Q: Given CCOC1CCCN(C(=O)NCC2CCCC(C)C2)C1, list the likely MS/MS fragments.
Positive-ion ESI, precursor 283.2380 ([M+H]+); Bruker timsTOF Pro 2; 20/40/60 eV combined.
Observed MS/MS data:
tall: m/z 84.0808 130.1232 283.2385
medium: m/z 128.0711 156.1026
short: m/z 112.0763 237.1963
Ion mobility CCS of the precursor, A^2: 171.9
